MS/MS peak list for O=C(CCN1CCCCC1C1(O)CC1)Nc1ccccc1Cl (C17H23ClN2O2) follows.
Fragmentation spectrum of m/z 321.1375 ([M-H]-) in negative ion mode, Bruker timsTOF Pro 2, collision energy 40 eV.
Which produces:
90.035 / 380 | 126.012 / 999 | 136.078 / 84 | 138.092 / 70 | 140.109 / 89
Collision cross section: 178.5
